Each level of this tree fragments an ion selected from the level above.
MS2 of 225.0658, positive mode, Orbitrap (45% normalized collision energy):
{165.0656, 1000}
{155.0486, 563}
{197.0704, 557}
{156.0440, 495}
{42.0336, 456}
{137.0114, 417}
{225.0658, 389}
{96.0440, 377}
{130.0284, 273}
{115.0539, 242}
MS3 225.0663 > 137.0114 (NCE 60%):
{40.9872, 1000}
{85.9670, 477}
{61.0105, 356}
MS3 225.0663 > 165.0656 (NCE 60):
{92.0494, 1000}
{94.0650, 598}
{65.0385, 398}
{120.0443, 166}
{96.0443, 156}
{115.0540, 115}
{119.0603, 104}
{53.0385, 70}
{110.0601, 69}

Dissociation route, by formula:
C13H9N2O2+ -(C5)-> C8H9N2O2+
1. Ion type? [M+H-H2O]+
2. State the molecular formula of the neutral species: C13H10N2O3
3. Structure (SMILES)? c1(C(=O)O)cn(C)nc1-c1coc2ccccc12
